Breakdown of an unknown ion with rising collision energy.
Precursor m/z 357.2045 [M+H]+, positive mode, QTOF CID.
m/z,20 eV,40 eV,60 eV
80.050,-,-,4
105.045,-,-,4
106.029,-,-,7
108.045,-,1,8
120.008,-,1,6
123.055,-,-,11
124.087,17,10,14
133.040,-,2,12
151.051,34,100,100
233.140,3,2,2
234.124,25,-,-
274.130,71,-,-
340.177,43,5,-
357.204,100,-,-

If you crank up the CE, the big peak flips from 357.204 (C18H25N6O2+) to 151.051 (C7H7N2O2+).
Question: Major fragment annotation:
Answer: 340.177 C18H22N5O2+, 234.124 C12H16N3O2+, 151.051 C7H7N2O2+, 133.040 C7H5N2O+, 124.087 C6H10N3+, 123.055 C6H7N2O+
Question: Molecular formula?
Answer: C18H24N6O2
Question: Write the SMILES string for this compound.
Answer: Cn1cc(C(N)=O)cc1C(=O)N1CCCCC1c1nnc2n1CCCC2
